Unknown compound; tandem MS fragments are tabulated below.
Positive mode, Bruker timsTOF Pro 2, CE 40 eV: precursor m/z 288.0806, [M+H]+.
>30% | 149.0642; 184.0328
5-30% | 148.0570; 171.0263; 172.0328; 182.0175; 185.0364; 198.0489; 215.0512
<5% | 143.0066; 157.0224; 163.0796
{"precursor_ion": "C13H16ClFNO3+", "formula": "C13H15ClFNO3", "rdbe": "6", "smiles": "c1(F)ccc(C2CN(C(C)C(=O)O)CCO2)cc1Cl"}
